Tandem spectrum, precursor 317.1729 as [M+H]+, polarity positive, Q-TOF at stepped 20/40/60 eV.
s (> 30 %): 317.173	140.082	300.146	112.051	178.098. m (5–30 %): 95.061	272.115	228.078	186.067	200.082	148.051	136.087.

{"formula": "C15H20N6O2", "smiles": "CCOc1cc(NC2CCC(=O)NC2c2cnn(C)c2)ncn1"}
